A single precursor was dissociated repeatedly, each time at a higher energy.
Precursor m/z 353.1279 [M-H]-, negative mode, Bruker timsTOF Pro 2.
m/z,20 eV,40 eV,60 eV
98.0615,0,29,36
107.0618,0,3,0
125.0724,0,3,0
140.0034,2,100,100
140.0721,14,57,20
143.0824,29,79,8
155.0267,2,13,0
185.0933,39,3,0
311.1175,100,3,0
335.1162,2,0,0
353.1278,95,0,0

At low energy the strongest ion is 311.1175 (C15H20ClN2O3-), but at high energy 140.0034 (C7H5ClO-) outgrows it.
- Identify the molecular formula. C17H23ClN2O4
- What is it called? 1-acetyl-N-[2-(2-chloro-4-methoxyphenyl)ethyl]-3-hydroxypiperidine-3-carboxamide
- Putative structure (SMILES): C(Cc1ccc(OC)cc1Cl)NC(=O)C1(O)CCCN(C(C)=O)C1
